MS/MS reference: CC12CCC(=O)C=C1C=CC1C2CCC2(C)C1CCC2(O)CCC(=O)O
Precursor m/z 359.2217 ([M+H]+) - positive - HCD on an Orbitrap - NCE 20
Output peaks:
173.0955:4 187.1111:5 205.1218:13 223.1325:5 305.1898:5 323.2003:11 341.2108:26 359.2212:100
